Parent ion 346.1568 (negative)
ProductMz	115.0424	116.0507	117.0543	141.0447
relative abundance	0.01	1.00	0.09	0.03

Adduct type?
[M-H]-
What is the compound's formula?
C21H21N3O2
Suggested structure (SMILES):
O=C(NCc1ccc(C(=O)N2CCCC2)cc1)c1c[nH]c2ccccc12
MS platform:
Bruker timsTOF Pro 2
Energy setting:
60 eV
Collision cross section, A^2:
194.5
